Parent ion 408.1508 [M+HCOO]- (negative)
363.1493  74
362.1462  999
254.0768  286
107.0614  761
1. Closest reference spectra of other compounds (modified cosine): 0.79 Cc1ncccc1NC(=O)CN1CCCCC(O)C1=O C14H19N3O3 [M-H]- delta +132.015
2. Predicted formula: C17H22FN5OS
3. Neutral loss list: CH2O2 (formic acid from the adduct) to 362.1462
4. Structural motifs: tertiary amine, urea, pyridine, pyrrolidine, thiazole
5. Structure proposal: Cc1cncc(NC(=O)NCC2CC(F)CN2Cc2csc(C)n2)c1
6. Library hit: 3-{[(2S,4S)-4-fluoro-1-[(2-methyl-1,3-thiazol-4-yl)methyl]pyrrolidin-2-yl]methyl}-1-(5-methylpyridin-3-yl)urea
7. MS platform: Bruker timsTOF Pro 2
8. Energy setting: 20 eV
9. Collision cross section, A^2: 200.3
